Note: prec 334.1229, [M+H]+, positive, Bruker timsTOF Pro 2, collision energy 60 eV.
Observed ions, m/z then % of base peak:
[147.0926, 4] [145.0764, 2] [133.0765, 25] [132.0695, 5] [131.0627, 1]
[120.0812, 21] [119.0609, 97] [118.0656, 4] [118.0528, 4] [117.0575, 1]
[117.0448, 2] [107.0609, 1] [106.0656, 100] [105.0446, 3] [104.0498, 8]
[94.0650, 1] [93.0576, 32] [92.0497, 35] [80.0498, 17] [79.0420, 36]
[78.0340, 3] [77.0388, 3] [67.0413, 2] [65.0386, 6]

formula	C16H19N3O3S
groups	sulfonamide, pyridine
smiles	C1CC1N(Cc1ccncc1)S(=O)(=O)c1ccc(OCC)nc1
